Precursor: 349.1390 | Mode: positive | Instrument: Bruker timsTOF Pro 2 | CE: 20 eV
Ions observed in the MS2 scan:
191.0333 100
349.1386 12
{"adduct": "[M+H]+", "formula": "C18H21FN2O2S", "fragments": "191.0333 C11H8FS+", "smiles": "O=C(CN1CCCC(O)C1)NC(c1ccc(F)cc1)c1cccs1"}
